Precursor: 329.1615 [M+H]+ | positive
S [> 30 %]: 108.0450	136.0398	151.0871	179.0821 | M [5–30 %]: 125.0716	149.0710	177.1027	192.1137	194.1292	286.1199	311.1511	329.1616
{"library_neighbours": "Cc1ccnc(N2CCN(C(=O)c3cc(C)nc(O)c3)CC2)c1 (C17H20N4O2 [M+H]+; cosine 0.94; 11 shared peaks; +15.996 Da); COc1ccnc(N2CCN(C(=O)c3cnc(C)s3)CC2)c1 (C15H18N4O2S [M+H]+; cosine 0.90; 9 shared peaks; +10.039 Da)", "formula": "C17H20N4O3", "smiles": "COc1ccnc(N2CCN(C(=O)c3cc(C)nc(O)c3)CC2)c1", "instrument": "Bruker timsTOF Pro 2", "collision_energy": "40 eV", "ccs": "175.6"}
